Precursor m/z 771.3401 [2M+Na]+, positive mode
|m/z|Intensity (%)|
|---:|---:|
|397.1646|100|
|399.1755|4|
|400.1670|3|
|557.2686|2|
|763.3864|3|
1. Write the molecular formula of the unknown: C22H22N4O2
2. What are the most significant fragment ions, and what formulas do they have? 397.1646 C22H22N4NaO2+
3. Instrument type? Bruker timsTOF Pro 2
4. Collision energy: stepped 20/40/60 eV
5. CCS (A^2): 276.4
